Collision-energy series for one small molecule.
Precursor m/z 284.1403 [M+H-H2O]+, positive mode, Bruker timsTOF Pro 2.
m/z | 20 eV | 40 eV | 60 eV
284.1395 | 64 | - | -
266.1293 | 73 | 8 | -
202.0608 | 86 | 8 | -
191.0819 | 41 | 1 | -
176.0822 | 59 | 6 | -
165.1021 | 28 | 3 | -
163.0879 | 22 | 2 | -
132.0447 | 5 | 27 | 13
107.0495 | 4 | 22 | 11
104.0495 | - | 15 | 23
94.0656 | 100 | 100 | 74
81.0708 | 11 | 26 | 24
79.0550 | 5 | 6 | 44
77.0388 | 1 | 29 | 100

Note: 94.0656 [C6H8N+] is the top peak at low CE, replaced by 77.0388 [C6H5+] once the energy is high.
FRAGMENTS	266.1293 C16H16N3O+, 202.0608 C10H8N3O2+, 191.0819 C10H11N2O2+, 176.0822 C9H10N3O+, 165.1021 C9H13N2O+, 163.0879 C9H11N2O+, 132.0447 C8H6NO+, 104.0495 C7H6N+
FORMULA	C16H19N3O3
SMILES	O=C(Cc1noc(CC2(O)CCCC2)n1)Nc1ccccc1
